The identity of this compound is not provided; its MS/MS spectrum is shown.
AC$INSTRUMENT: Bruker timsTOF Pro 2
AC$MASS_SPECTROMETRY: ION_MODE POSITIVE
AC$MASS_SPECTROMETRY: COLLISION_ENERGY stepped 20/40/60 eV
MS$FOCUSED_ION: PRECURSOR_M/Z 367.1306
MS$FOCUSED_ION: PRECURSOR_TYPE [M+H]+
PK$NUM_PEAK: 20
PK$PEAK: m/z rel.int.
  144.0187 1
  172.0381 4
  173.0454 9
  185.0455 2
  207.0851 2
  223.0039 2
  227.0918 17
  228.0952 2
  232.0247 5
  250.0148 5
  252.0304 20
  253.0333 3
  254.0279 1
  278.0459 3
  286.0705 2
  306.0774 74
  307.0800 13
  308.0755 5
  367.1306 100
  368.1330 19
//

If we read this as [M+H]+, the neutral should be 367.1306 - 1.0073 = 366.1233 Da.
Of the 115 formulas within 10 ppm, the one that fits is C15H21F3N2O3S (+2.3 ppm, RDBE 5).
Given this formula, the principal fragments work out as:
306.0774 C13H15F3NO2S+, loss of C2H7NO
252.0304 C9H9F3NO2S+, loss of C6H13NO
250.0148 C9H7F3NO2S+, loss of C6H15NO
The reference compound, CS(=O)(=O)c1ccc(N2CCC(NCCO)CC2)c(C(F)(F)F)c1, has the formula C15H21F3N2O3S.
